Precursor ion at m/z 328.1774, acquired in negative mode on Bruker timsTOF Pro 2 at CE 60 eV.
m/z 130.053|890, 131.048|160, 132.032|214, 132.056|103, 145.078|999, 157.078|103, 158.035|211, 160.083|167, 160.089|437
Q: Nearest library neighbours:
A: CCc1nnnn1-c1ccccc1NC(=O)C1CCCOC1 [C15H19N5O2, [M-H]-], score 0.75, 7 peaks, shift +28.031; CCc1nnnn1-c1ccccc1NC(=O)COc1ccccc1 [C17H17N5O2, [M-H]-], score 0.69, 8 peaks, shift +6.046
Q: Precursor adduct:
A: [M-H]-
Q: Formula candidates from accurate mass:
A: C17H23N5O2 (-1.5 ppm), C12H26F3N5S (-4.3 ppm), C10H28N5O5P (+5.7 ppm); 25 CHNOPSFCl formulas within 10 ppm
Q: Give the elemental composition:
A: C17H23N5O2
Q: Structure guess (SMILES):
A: CCc1nnnn1-c1ccccc1NC(=O)COC1CCCCC1
Q: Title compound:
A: 2-(cyclohexyloxy)-N-[2-(5-ethyl-1H-1,2,3,4-tetrazol-1-yl)phenyl]acetamide
